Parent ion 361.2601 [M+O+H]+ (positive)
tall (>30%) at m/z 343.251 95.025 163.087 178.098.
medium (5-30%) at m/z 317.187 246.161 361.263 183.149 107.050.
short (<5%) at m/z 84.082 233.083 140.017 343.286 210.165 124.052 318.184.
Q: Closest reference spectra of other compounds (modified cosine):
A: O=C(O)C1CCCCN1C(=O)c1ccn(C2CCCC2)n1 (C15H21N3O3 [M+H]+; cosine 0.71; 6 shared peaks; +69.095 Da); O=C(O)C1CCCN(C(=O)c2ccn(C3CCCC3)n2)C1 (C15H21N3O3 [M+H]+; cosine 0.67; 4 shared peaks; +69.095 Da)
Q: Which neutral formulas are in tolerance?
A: C20H32N4O (+0.9 ppm), C10H30F2N10O (+2.0 ppm), C17H33FN4O2 (-2.5 ppm), C13H29FN10 (+5.3 ppm); 11 CHNOPSFCl formulas within 10 ppm
Q: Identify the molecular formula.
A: C20H32N4O
Q: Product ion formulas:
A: 343.251 C20H31N4O+; 246.161 C14H20N3O+; 183.149 C10H19N2O+; 178.098 C9H12N3O+; 163.087 C9H11N2O+; 95.025 C4H3N2O+; 84.082 C5H10N+
Q: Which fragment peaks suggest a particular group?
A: 84.082 = tetrahydropyridinium (piperidine type)
Q: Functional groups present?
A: amide; tertiary amine; piperidine; pyrazole
Q: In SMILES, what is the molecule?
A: O=C(c1ccnn1C1CCCC1)N1CCCC(N2CCCCCC2)C1
Q: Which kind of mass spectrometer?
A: Bruker timsTOF Pro 2
Q: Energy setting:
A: 20/40/60 eV combined
Q: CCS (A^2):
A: 184.3
